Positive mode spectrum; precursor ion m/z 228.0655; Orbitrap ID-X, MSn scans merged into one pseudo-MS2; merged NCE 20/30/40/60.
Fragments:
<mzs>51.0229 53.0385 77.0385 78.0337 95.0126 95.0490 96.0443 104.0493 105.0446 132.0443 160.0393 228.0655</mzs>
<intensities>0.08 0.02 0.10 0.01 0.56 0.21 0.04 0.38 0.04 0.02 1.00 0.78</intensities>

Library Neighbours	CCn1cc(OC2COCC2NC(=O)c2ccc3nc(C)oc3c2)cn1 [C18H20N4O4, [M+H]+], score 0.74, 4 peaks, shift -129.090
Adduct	[M+H-H2O]+
Neutral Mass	245.0688
Formula	C13H11NO4
Fragments	160.0393 C9H6NO2+; 104.0493 C7H6N+; 95.0490 C6H7O+; 95.0126 C5H3O2+; 77.0385 C6H5+; 51.0229 C4H3+
Diagnostic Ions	77.0385 = phenyl
Rdbe	9
Name	2-(furan-2-amido)-3-methylbenzoic acid
Smiles	Cc1cccc(C(=O)O)c1NC(=O)c1ccco1
